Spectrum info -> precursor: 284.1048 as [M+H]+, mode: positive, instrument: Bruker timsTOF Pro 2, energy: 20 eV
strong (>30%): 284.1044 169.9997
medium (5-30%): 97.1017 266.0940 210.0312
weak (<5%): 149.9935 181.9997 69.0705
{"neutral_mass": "283.0966", "precursor_ion": "C10H17F3N3OS+", "fragments": "266.0940 C10H15F3N3S+; 210.0312 C6H7F3N3S+; 169.9997 C3H3F3N3S+; 149.9935 C3H2F2N3S+; 97.1017 C7H13+", "formula": "C10H16F3N3OS", "groups": "alcohol; aniline nitrogen; trifluoromethyl", "smiles": "c1(NC(CO)CC(C)(C)C)nc(C(F)(F)F)ns1"}
